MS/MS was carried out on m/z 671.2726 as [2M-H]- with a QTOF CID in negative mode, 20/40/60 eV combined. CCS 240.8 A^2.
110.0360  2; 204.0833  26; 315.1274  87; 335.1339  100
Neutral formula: C16H18F2N4O2. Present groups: amide, benzene ring, aryl fluoride. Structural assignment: O=C(NCCc1n[nH]c(=O)[nH]1)C1(c2ccc(F)cc2F)CCCC1. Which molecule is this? 1-(2,4-difluorophenyl)-N-[2-(5-oxo-4,5-dihydro-1H-1,2,4-triazol-3-yl)ethyl]cyclopentane-1-carboxamide.
